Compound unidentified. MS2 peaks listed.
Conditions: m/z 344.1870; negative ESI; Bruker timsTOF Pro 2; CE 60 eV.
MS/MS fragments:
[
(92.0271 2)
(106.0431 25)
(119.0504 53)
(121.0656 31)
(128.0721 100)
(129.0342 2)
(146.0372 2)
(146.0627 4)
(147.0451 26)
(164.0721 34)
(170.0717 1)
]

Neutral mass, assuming [M-H]-: 344.1870 + 1.0073 = 345.1943 Da.
29 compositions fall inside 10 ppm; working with C20H27NO4 (+0.8 ppm; RDBE 8).
What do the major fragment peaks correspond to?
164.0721 C9H10NO2-, loss of C11H16O2
147.0451 C9H7O2-, loss of C11H19NO2
146.0627 C9H8NO-, loss of C11H18O3
128.0721 C6H10NO2-, loss of C14H16O2
121.0656 C8H9O-, loss of C12H17NO3
119.0504 C8H7O-, loss of C12H19NO3
106.0431 C7H6O-, loss of C13H20NO3
The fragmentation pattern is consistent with CC1(C(=O)O)CCN(C(=O)CCc2cccc(OC3CCCC3)c2)C1, formula C20H27NO4.
